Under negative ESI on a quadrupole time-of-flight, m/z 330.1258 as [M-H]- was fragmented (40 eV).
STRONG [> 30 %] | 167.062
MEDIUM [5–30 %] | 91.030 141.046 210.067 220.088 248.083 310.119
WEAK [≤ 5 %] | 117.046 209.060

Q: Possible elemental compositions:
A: C17H18FN3O3 (-0.4 ppm), C12H21F4N3OS (-3.2 ppm), C11H24Cl2FN5O (-3.4 ppm), C10H15F2N9O2 (+4.2 ppm), C25H17N (-9.1 ppm); 55 CHNOPSFCl formulas within 10 ppm
Q: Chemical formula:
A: C17H18FN3O3
Q: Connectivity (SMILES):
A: O=C(NCC1COCCO1)c1cccnc1Nc1ccccc1F
